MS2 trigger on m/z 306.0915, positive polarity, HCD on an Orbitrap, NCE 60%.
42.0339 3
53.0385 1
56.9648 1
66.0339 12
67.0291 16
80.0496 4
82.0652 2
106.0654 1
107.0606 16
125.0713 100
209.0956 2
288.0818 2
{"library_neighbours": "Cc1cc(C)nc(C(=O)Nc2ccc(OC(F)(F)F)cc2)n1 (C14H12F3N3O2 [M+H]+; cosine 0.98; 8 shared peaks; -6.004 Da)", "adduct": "[M+H]+", "candidate_formulas": "C9H18F3N3OS2 (-0.4 ppm), C8H14F3N3O6 (+2.5 ppm), C11H22ClF2NS2 (-2.6 ppm), C14H15N3O3S (+2.7 ppm); 26 CHNOPSFCl formulas within 5 ppm", "formula": "C14H15N3O3S", "fragments": "107.0606 C6H7N2+", "smiles": "Cc1cc(C)nc(C(=O)Nc2ccc(S(C)(=O)=O)cc2)n1"}
